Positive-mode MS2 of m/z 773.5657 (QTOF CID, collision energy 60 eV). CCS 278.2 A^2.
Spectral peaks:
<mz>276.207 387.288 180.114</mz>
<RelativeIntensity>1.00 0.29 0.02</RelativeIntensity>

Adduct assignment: [2M+H]+
Which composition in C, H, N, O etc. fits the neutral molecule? C21H34N6O
Major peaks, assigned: 387.288 C21H35N6O+; 276.207 C16H26N3O+
Suggested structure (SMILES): CCn1c(C)nnc1CN1CCCC(Cc2nc(C3CCCCCC3)no2)C1
